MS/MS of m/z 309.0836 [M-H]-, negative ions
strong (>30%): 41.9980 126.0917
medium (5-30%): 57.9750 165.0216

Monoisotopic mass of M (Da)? 310.0907. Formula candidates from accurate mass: C9H18ClF3N2O4 (+0.5 ppm), C15H19ClN2OS (+0.7 ppm), C12H14N4O6 (-1.5 ppm); 28 CHNOPSFCl formulas within 5 ppm. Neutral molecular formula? C15H19ClN2OS. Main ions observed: 57.9750 CNS-; 41.9980 CNO-. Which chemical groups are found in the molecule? amide; aniline nitrogen; benzene ring; aryl chloride. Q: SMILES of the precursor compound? Cc1ccc(NC(=S)NC(=O)C2CCCCC2)cc1Cl. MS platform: Orbitrap ID-X. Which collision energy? NCE 60%.
